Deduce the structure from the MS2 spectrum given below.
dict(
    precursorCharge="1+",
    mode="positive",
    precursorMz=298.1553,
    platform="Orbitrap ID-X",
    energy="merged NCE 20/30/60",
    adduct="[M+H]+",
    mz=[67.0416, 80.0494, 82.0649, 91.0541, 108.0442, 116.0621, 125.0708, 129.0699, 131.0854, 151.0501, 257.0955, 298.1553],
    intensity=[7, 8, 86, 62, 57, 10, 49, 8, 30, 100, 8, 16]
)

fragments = 151.0501 C7H7N2O2+, 131.0854 C10H11+, 125.0708 C6H9N2O+, 116.0621 C9H8+, 108.0442 C6H6NO+, 91.0541 C7H7+, 82.0649 C5H8N+, 80.0494 C5H6N+
formula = C17H19N3O2
groups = amide, benzene ring
smiles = Cn1cc(C(N)=O)cc1C(=O)NCC1CC1c1ccccc1
